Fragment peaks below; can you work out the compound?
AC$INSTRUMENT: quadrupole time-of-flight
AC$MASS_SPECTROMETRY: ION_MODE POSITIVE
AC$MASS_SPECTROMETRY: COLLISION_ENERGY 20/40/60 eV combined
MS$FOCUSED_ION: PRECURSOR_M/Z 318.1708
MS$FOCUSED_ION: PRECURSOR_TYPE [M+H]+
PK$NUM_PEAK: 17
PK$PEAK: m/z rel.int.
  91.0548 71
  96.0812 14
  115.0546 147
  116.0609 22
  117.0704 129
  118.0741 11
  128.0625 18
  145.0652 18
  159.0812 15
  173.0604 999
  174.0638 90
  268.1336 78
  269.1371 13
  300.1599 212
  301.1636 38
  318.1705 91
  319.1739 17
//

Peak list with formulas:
300.1599 C18H22NO3+; 268.1336 C17H18NO2+; 173.0604 C11H9O2+; 117.0704 C9H9+; 115.0546 C9H7+
What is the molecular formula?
C18H23NO4
What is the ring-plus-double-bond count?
8
Groups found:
amide; alcohol; methoxy; benzene ring; piperidine; furan
Propose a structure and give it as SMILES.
COCC1(O)CCN(C(=O)c2oc3c(C)cccc3c2C)CC1
Compound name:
1-(3,7-dimethyl-1-benzofuran-2-carbonyl)-4-(methoxymethyl)piperidin-4-ol
